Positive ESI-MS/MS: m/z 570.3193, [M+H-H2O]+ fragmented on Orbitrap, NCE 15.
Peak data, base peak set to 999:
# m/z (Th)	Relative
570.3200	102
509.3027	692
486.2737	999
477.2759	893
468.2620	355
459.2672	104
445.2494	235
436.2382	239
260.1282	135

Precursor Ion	C31H44N3O7+
Formula	C31H45N3O8
Rdbe	11
Smiles	C=CCNc1c(O)cc2c(O)c1CC(C)CC(OC)C(O)C(C)C=C(C)C(OC(N)=O)C(OC)C=CC=C(C)C(=O)N2
Name	Retaspimycin
